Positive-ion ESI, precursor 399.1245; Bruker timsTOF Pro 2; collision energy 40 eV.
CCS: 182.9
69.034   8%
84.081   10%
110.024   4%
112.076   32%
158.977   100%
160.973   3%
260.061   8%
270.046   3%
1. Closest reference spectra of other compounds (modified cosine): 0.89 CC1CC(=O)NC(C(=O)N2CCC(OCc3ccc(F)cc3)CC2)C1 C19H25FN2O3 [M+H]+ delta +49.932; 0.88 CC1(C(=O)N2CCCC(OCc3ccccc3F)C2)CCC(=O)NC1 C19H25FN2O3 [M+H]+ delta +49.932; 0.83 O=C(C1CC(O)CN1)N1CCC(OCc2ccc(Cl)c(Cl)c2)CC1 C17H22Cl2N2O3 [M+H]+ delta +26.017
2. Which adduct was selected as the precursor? [M+H]+
3. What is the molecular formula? C19H24Cl2N2O3
4. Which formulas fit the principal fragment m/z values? 260.061 C12H16Cl2NO+; 158.977 C7H5Cl2+; 112.076 C6H10NO+; 84.081 C5H10N+; 69.034 C4H5O+
5. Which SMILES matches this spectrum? CC1CC(=O)NC(C(=O)N2CCC(OCc3ccc(Cl)c(Cl)c3)CC2)C1
